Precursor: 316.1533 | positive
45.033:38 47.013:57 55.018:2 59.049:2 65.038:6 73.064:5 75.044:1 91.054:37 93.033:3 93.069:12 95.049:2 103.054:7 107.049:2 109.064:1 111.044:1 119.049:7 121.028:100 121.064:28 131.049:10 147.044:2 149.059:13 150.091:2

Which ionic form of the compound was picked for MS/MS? [M+H]+
What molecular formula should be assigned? C18H21NO4
What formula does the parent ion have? C18H22NO4+
Fragmentation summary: 149.059 C9H9O2+; 121.064 C8H9O+; 121.028 C7H5O2+; 91.054 C7H7+; 45.033 C2H5O+
Identify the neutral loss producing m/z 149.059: C9H13NO2
Annotation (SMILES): CCOCCOc1ccccc1C(=O)Nc1ccccc1OC
Instrument: Orbitrap ID-X
Collision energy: 60% (normalized)
